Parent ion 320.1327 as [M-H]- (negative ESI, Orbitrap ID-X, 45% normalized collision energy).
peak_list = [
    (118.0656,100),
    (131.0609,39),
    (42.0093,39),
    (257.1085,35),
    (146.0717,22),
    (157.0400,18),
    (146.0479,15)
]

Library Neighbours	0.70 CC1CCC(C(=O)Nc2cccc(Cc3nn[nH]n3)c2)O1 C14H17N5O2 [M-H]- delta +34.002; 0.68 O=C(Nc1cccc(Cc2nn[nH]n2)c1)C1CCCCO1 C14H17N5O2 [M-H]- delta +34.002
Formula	C15H17F2N5O
Smiles	O=C(Nc1cccc(Cc2nn[nH]n2)c1)C1CCCC(F)(F)C1
Name	3,3-difluoro-N-{3-[(2H-1,2,3,4-tetrazol-5-yl)methyl]phenyl}cyclohexane-1-carboxamide
